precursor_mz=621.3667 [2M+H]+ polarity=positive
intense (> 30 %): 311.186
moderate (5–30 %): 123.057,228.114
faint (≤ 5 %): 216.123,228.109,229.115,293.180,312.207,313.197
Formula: C18H22N4O
Rdbe: 10
Smiles: CCn1cc(C(=O)N2CC3CCCN3Cc3ccccc32)cn1
Instrument: Bruker timsTOF Pro 2
Collision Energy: 40 eV
Ccs: 240.6
